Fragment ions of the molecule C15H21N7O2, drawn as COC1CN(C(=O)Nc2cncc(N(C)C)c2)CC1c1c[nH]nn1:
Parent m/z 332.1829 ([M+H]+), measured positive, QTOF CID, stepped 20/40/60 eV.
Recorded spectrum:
{121.0404, 6}  {148.0513, 13}  {149.0588, 5}  {164.0830, 100}  {169.1090, 10}  {332.1840, 31}
Ion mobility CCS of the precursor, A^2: 188.1
